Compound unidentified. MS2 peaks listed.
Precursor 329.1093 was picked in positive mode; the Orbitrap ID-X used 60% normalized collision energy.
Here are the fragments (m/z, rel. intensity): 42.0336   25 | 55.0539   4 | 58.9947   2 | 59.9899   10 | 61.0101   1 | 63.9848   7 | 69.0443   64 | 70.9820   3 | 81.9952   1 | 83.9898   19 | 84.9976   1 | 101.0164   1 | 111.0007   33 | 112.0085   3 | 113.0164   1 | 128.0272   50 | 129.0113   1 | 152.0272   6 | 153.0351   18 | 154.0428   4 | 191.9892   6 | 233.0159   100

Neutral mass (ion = [M+H]+): 329.1093 - 1.0073 = 328.1020 Da.
Taking C13H20N4O2S2 from the 38 candidates at 5 ppm (-2.3 ppm error, RDBE 6).
Diagnostic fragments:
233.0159 C6H9N4O2S2+, loss of C7H12
154.0428 C6H8N3S+, loss of C7H13NO2S
153.0351 C6H7N3S+, loss of C7H14NO2S
152.0272 C6H6N3S+, loss of C7H15NO2S
63.9848 H2NOS+, loss of C13H19N3OS
59.9899 CH2NS+, loss of C12H19N3O2S
42.0336 C2H4N+, loss of C11H17N3O2S2
Assign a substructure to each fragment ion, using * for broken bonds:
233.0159 *NS(=O)(=O)c1c(C)nc2sc(C)nn12
154.0428 *c1c(C)nc2sc(C)nn12
153.0351 *c1c(C)nc2sc(C)nn12
152.0272 *c1c(C)nc2sc(C)nn12
Hence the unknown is Cc1nn2c(S(=O)(=O)NC3CCCCCC3)c(C)nc2s1, corresponding to C13H20N4O2S2.
